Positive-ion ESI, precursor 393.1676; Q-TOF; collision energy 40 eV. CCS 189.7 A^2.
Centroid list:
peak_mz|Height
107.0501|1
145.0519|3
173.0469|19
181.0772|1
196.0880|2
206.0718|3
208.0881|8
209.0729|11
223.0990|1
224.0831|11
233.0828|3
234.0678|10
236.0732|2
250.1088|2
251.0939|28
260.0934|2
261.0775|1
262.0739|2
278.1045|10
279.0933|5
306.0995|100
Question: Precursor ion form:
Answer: [M+H]+
Question: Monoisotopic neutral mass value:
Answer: 392.1597
Question: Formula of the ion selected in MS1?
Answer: C20H21N6O3+
Question: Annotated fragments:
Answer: 306.0995 C16H12N5O2+, 209.0729 C13H9N2O+, 173.0469 C8H5N4O+
Question: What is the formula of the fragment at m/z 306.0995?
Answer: C16H12N5O2+
Question: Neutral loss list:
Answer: C4H9NO (morpholine) to 306.0995
Question: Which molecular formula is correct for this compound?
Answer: C20H20N6O3
Question: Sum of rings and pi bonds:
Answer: 14
Question: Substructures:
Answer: amide, benzene ring, pyridine, morpholine
Question: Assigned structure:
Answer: Cc1ccc(NC(=O)c2ccnc(-n3cncn3)c2)cc1C(=O)N1CCOCC1
